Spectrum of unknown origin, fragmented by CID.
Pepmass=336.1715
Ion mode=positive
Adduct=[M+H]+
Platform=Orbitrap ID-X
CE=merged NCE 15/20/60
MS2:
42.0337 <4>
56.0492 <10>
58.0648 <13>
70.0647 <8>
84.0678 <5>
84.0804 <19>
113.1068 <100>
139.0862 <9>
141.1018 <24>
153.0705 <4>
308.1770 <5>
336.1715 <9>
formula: C17H22FN3O3
groups: lactam, methoxy, urea, benzene ring, piperazine, aryl fluoride
smiles: COc1ccc(CCNC(=O)N2CCN(C3CC3)C(=O)C2)cc1F
